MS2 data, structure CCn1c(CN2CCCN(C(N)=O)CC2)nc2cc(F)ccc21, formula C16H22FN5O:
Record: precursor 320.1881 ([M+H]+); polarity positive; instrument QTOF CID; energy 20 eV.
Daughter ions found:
113.071 | 4
113.108 | 12
156.113 | 21
165.082 | 2
177.082 | 6
277.183 | 100
303.161 | 5
320.189 | 100
CCS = 171.3
